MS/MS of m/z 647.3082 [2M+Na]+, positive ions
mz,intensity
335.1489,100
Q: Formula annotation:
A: C17H20N4O2
Q: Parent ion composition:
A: C34H40N8NaO4+
Q: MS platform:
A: Bruker timsTOF Pro 2
Q: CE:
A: stepped 20/40/60 eV
Q: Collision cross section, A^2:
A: 253.3
